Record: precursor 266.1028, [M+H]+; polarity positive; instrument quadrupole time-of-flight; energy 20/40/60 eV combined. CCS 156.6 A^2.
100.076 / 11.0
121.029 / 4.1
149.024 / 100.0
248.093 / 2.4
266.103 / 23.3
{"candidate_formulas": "C13H15NO5 (+1.9 ppm), C11H17F2NO2S (+2.7 ppm), C11H20FNOS2 (-5.7 ppm), C8H15F4NO4 (+6.8 ppm), C14H16FNOS (+7.0 ppm); 15 CHNOPSFCl formulas within 10 ppm", "formula": "C13H15NO5", "smiles": "O=C(c1cccc2c1OCO2)N1CC(O)CC1CO"}
